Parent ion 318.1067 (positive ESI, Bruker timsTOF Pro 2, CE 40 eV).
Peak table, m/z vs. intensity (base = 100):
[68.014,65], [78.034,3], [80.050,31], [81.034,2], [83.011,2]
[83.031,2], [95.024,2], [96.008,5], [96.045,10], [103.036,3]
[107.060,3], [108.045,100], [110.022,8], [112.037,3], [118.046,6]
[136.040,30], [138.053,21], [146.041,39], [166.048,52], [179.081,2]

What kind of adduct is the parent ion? [M+H]+. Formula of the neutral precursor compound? C13H14F3N3O3. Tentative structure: O=C(NC1CCN(CC(F)(F)F)C1=O)c1conc1C1CC1.
